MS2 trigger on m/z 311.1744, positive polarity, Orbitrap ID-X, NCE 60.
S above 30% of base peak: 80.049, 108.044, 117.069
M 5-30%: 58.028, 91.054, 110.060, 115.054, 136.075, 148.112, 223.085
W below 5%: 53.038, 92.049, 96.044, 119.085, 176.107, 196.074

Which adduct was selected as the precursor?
[M+H]+
exact_mass_neutral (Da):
310.1681
Give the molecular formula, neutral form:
C19H22N2O2
Peak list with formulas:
117.069 C9H9+, 115.054 C9H7+, 108.044 C6H6NO+, 91.054 C7H7+, 80.049 C5H6N+
The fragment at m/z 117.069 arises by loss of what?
C10H14N2O2
Molecular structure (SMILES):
CCOc1ncccc1CN(C)C(=O)C1(c2ccccc2)CC1
Best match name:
N-[(2-ETHOXYPYRIDIN-3-YL)METHYL]-N-METHYL-1-PHENYLCYCLOPROPANE-1-CARBOXAMIDE
